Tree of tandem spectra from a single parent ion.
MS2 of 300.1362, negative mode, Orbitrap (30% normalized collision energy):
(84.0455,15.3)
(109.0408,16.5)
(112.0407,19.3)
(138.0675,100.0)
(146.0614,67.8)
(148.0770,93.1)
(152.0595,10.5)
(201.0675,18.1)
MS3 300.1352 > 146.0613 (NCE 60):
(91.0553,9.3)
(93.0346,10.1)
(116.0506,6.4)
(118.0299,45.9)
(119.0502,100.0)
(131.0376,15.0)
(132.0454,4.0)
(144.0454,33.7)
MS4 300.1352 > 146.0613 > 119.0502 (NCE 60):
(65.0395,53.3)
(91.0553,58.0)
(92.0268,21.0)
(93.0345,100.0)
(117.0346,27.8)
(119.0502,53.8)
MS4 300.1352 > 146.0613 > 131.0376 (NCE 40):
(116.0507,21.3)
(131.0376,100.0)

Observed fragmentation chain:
C16H18N3O3- -(C7H10N2O2)-> C9H8NO- -(CHN)-> C8H7O-
C16H18N3O3- -(C7H10N2O2)-> C9H8NO- -(CH3)-> C8H5NO-
{"adduct": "[M-H]-", "formula": "C16H19N3O3", "smiles": "CCc1onc(C)c1NC(=O)N1CCc2ccc(O)cc2C1"}
